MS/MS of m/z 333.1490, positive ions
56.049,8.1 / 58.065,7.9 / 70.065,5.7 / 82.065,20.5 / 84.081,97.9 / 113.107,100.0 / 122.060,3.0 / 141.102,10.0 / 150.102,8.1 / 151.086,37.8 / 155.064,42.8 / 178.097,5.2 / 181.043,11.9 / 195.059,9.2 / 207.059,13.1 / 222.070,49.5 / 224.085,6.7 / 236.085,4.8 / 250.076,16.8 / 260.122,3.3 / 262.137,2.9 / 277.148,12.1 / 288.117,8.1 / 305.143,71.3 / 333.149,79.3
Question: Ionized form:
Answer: [M+H]+
Question: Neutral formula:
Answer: C15H20N6OS
Question: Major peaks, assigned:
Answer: 250.076 C10H12N5OS+, 181.043 C8H9N2OS+, 155.064 C7H11N2S+, 84.081 C5H10N+, 82.065 C5H8N+
Question: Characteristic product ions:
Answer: 84.081 = tetrahydropyridinium (piperidine type)
Question: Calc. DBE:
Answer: 9
Question: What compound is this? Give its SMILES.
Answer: C1CNCCC1n1cc(C(=O)Nc2nc3c(s2)CCCC3)nn1
Question: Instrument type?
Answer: Orbitrap ID-X
Question: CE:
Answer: NCE 20%
